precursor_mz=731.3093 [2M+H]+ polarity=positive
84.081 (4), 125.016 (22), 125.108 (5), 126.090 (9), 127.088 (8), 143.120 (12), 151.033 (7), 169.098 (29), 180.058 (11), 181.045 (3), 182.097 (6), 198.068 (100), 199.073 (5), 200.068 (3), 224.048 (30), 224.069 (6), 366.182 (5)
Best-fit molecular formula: C18H24ClN3O3
Exercise: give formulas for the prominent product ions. 224.048 C11H11ClNO2+; 198.068 C10H13ClNO+; 169.098 C8H13N2O2+; 143.120 C7H15N2O+; 125.016 C7H6Cl+
Structure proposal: CC(=O)N1CCC(NC(=O)N2CCC(O)C2c2ccc(Cl)cc2)CC1
Instrument: Bruker timsTOF Pro 2
Energy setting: 60 eV
Collision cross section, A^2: 263.0
